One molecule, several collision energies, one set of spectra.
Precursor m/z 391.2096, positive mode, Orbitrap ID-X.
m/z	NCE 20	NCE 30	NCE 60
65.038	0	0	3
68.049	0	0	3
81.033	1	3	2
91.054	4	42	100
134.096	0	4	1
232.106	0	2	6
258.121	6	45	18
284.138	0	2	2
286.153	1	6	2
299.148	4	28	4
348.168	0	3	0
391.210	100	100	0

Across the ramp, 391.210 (C21H26F3N4+) is the base peak at the low end and 91.054 (C7H7+) at the high end.
{"adduct": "[M+H]+", "fragments": "299.148 C14H18F3N4+; 258.121 C12H15F3N3+; 91.054 C7H7+", "formula": "C21H25F3N4", "smiles": "FC(F)(F)c1nc(N2CCN(Cc3ccccc3)CC2)nc2c1CCCCC2"}
